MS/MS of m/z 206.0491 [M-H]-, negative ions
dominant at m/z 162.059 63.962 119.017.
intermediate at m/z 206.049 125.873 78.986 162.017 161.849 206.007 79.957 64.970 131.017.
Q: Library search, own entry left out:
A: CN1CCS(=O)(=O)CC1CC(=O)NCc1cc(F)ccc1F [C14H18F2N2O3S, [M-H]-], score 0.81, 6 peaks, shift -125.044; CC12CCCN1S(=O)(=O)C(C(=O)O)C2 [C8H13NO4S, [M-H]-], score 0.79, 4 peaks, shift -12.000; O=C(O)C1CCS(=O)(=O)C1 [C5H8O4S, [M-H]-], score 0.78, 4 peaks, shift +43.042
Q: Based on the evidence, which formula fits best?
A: C7H13NO4S
Q: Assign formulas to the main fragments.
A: 162.059 C6H12NO2S-, 119.017 C4H7O2S-, 63.962 O2S-
Q: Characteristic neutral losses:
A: CO2 (carbon dioxide) to 162.059
Q: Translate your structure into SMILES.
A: CN1CCS(=O)(=O)CC1CC(=O)O
Q: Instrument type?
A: Orbitrap ID-X
Q: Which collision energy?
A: stepped or merged NCE 15/20/60
